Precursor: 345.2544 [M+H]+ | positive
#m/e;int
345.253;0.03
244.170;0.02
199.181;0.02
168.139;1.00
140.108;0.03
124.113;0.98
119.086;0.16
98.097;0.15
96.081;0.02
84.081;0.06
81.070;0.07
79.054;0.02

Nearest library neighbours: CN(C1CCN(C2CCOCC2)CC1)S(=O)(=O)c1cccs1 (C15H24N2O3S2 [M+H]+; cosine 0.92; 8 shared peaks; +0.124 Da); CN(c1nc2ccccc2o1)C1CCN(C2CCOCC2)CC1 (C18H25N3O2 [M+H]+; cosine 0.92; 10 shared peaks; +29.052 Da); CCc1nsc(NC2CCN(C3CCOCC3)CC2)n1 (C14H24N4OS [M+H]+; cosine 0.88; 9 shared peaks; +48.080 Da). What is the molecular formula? C21H32N2O2. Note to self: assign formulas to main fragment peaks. 168.139 C10H18NO+, 124.113 C8H14N+, 119.086 C9H11+, 98.097 C6H12N+, 81.070 C6H9+. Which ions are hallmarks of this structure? 84.081 = tetrahydropyridinium (piperidine type). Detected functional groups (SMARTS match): amide; tertiary amine; benzene ring; piperidine. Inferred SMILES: Cc1ccc(C)c(CC(=O)N(C)C2CCN(C3CCOCC3)CC2)c1. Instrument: Bruker timsTOF Pro 2. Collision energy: 40 eV. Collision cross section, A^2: 187.0.
